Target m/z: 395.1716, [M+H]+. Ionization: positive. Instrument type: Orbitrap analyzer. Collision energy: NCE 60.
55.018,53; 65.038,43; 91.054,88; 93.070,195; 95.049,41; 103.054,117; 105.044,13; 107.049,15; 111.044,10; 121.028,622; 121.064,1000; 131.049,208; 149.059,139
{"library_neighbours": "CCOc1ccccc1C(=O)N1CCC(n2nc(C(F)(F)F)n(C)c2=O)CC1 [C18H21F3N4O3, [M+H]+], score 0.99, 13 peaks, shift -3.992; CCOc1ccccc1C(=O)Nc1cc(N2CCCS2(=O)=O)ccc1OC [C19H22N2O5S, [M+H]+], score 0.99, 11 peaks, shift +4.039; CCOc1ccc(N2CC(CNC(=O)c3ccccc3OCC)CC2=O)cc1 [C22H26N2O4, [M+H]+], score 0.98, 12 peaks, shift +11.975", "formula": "C21H22N4O4", "smiles": "CCOc1ccccc1C(=O)N1CCC(n2c(=O)[nH]c3ncccc3c2=O)CC1"}
